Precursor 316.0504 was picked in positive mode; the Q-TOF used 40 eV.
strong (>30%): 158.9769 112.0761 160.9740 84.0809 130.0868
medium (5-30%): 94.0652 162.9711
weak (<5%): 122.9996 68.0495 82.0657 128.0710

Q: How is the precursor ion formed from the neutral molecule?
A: [M+H]+
Q: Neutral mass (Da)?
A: 315.0429
Q: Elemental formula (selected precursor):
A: C14H16Cl2NO3+
Q: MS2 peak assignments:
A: 158.9769 C7H5Cl2+, 112.0761 C6H10NO+, 84.0809 C5H10N+
Q: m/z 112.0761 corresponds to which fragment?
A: C6H10NO+
Q: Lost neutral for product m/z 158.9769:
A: C7H11NO3
Q: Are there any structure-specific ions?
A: 84.0809 = tetrahydropyridinium (piperidine type)
Q: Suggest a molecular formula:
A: C14H15Cl2NO3
Q: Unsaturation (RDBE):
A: 7
Q: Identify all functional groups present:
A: carboxylic acid; amide; benzene ring; piperidine; aryl chloride
Q: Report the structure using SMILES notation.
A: O=C(O)C1CCN(C(=O)Cc2ccc(Cl)c(Cl)c2)CC1
